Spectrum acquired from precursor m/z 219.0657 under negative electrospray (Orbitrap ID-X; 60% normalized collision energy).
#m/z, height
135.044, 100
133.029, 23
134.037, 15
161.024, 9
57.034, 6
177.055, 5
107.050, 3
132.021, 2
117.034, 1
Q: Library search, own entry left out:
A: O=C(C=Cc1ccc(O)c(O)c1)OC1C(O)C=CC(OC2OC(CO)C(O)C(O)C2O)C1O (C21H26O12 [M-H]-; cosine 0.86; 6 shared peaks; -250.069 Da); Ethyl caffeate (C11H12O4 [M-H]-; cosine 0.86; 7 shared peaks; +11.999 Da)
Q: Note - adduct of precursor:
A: [M-H]-
Q: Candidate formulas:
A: C7H13ClN4O2 (+1.2 ppm), C10H14F2OS (-1.7 ppm), C12H12O4 (-2.6 ppm); 6 CHNOPSFCl formulas within 5 ppm
Q: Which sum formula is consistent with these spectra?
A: C12H12O4
Q: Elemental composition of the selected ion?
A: C12H11O4-
Q: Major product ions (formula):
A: 177.055 C10H9O3-, 135.044 C8H7O2-, 134.037 C8H6O2-, 133.029 C8H5O2-, 57.034 C3H5O-
Q: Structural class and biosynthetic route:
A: Shikimates and Phenylpropanoids / Diarylheptanoids / Linear diarylheptanoids
Q: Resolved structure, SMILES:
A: CC(=O)C=C(O)C=Cc1ccc(O)c(O)c1
Q: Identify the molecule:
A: hispolon
